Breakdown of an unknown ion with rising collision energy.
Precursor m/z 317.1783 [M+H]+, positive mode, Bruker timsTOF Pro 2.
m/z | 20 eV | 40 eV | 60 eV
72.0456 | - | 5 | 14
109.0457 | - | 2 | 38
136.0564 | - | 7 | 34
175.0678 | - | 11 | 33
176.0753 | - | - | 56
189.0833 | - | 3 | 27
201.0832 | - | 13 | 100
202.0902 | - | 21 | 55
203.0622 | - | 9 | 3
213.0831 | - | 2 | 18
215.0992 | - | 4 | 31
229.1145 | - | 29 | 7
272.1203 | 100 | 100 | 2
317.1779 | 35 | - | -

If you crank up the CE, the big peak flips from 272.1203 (C15H15FN3O+) to 201.0832 (C12H10FN2+).
{"fragments": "272.1203 C15H15FN3O+; 229.1145 C14H14FN2+; 215.0992 C13H12FN2+; 213.0831 C13H10FN2+; 202.0902 C12H11FN2+; 201.0832 C12H10FN2+; 189.0833 C11H10FN2+; 176.0753 C10H9FN2+", "formula": "C17H21FN4O", "name": "2-[4-(3-fluorophenyl)-1H-imidazol-2-yl]-N,N-dimethylpiperidine-1-carboxamide", "smiles": "CN(C)C(=O)N1CCCCC1c1nc(-c2cccc(F)c2)c[nH]1"}
